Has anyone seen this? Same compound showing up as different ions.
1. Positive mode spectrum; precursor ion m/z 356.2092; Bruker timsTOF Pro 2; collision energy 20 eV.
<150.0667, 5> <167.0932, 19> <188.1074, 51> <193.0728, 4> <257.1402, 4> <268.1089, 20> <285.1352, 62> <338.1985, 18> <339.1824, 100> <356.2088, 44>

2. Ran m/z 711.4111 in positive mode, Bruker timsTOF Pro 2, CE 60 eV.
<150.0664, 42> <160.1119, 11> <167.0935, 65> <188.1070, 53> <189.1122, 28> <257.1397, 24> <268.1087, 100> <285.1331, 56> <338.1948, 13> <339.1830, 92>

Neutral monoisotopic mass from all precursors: 355.2019 from 356.2092 as [M+H]+, 355.2019 from 711.4111 as [2M+H]+.
{"formula": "C19H25N5O2", "fragments": "from the [M+H]+ precursor, 339.1824 C19H23N4O2+, 285.1352 C15H17N4O2+, 268.1089 C15H14N3O2+, 188.1074 C12H14NO+, 167.0932 C7H11N4O+", "smiles": "C=CCN(C)Cc1ccc(C(=O)Nc2c(C(C)C)n[nH]c2C(N)=O)cc1"}
